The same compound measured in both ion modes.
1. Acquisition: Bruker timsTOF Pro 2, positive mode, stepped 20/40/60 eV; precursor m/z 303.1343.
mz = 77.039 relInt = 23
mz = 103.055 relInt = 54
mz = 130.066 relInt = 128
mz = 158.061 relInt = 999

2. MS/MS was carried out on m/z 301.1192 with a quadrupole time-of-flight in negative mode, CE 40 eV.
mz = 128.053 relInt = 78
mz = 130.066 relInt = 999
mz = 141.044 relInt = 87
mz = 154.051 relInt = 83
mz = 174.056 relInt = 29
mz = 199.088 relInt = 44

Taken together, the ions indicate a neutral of 302.1270 from 303.1343 as [M+H]+, 302.1265 from 301.1192 as [M-H]-.
Formula	C16H18N2O4
Fragments	from the [M-H]- precursor, 199.088 C12H11N2O-; 154.051 C7H8NO3-; 141.044 C9H5N2-; 130.066 C9H8N-
Smiles	Cn1cc(C(=O)N2CCOCC2CC(=O)O)c2ccccc21
